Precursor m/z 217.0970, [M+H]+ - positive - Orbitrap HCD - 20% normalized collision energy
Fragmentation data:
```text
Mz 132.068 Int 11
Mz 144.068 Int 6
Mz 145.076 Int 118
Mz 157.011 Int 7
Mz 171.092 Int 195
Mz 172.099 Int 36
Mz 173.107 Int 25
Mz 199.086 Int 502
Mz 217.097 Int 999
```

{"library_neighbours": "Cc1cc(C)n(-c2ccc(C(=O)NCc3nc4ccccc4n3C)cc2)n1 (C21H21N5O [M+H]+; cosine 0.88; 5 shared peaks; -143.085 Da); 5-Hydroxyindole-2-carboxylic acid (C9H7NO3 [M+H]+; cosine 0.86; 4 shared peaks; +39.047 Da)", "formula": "C12H12N2O2", "fragments": "199.086 C12H11N2O+, 171.092 C11H11N2+, 145.076 C9H9N2+", "neutral_losses": "H2O (water) to 199.086; CH2O2 (formic acid (or H2O + CO)) to 171.092", "smiles": "CC(Cc1cnc2ccccc2n1)C(=O)O"}
